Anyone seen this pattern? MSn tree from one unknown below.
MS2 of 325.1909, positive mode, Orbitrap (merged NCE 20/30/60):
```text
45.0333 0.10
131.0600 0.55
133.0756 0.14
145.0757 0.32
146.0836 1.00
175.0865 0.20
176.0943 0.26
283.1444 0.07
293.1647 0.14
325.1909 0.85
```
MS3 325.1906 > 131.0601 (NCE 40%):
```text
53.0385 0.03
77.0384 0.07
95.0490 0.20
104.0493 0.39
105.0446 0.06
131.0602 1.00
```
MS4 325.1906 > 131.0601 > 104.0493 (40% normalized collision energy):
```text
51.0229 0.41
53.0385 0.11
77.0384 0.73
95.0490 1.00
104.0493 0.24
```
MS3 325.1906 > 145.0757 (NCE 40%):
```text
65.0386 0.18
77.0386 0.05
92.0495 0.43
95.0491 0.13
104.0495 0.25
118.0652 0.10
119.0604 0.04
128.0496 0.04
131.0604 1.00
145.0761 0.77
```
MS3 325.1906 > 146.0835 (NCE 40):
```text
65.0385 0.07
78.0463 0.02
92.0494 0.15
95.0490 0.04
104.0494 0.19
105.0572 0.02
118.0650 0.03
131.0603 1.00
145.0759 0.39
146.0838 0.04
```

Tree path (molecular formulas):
C20H25N2O2+ -(C12H18O2)-> C8H7N2+ -(CHN)-> C7H6N+
C20H25N2O2+ -(C11H16O2)-> C9H9N2+
C20H25N2O2+ -(C11H15O2)-> C9H10N2+
{"adduct": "[M+H]+", "formula": "C20H24N2O2", "smiles": "COCn1c(COc2cc(C)ccc2C(C)C)nc2ccccc21"}
